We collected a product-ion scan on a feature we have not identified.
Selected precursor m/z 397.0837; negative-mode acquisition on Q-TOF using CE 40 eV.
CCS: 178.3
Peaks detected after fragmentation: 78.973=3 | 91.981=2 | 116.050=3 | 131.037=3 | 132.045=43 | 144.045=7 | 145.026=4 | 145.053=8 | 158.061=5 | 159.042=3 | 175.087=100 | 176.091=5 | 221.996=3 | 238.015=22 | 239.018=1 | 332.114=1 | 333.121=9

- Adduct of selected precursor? [M-H]-
- Composition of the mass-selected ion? C18H16F3N2O3S-
- Fragmentation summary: 238.015 C8H7F3NO2S-; 175.087 C10H11N2O-; 158.061 C10H8NO-; 144.045 C9H6NO-; 132.045 C8H6NO-
- Fragment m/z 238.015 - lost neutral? C10H9NO
- Which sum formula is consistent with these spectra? C18H17F3N2O3S
- Annotated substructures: lactam; sulfonamide; benzene ring; trifluoromethyl
- Deduced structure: FC(F)(F)c1cccc(CS(=O)(=O)NCCN2C(=O)Cc3ccccc32)c1
